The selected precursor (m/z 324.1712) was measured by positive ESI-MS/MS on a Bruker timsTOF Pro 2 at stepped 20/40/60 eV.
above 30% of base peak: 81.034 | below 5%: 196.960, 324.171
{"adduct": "[M+H]+", "formula": "C19H21N3O2", "fragments": "81.034 C5H5O+", "groups": "amide; tertiary amine; nitrile; benzene ring; piperazine; furan", "smiles": "N#Cc1ccc(CCC(=O)N2CCN(Cc3ccco3)CC2)cc1"}
